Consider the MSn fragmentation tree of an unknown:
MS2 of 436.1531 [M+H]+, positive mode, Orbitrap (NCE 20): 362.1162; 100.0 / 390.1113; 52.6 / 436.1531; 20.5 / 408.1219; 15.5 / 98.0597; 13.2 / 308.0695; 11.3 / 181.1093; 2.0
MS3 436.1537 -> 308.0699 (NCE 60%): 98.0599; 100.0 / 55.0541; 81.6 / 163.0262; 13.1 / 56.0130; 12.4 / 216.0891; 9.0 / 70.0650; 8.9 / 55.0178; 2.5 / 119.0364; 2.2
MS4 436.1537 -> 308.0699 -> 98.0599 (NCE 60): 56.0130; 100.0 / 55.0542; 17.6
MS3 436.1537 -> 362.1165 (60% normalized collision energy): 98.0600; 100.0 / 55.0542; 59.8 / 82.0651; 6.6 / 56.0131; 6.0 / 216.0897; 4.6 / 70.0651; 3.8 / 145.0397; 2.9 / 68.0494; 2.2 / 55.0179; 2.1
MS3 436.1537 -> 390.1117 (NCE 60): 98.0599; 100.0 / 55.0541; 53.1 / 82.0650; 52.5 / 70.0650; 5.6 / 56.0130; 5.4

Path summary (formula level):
C20H26N3O6S+ -(C7H12O2)-> C13H14N3O4S+ -(C8H6N2O3S)-> C5H8NO+
C20H26N3O6S+ -(C3H6O2)-> C17H20N3O4S+
C20H26N3O6S+ -(C2H6O)-> C18H20N3O5S+
Q: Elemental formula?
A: C20H25N3O6S
Q: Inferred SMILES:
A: CCOC(=O)C1CCN(S(=O)(=O)c2ccc3onc(C(=O)N4CCCC4)c3c2)CC1
Q: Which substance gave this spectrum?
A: ETHYL 1-{[3-(PYRROLIDINE-1-CARBONYL)-1,2-BENZOXAZOL-5-YL]SULFONYL}PIPERIDINE-4-CARBOXYLATE
